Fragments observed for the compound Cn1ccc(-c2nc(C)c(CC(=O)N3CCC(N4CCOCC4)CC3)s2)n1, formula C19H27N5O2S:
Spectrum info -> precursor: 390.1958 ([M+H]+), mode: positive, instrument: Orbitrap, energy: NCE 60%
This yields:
84.081	7
85.011	7
113.005	7
125.017	28
178.043	2
192.059	27
193.067	12
220.054	100
